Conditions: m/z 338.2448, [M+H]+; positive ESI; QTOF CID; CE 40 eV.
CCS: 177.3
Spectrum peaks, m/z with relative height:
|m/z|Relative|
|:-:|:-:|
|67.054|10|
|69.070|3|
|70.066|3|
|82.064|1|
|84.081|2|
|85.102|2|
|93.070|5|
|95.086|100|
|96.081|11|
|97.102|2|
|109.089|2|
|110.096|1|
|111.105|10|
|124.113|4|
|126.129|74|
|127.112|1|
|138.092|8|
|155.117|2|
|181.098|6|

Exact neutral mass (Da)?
337.2365
Q: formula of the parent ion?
C18H32N3O3+
Which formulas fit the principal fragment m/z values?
126.129 C8H16N+; 96.081 C6H10N+; 95.086 C7H11+
Formula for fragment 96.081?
C6H10N+
m/z 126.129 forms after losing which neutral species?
C10H16N2O3
Formula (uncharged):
C18H31N3O3
What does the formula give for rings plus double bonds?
5
Functional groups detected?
methoxy; urea
Best-matching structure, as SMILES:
COC1(C)CC(N(C)C(=O)NC(C)Cc2c(C)noc2C)C1(C)C
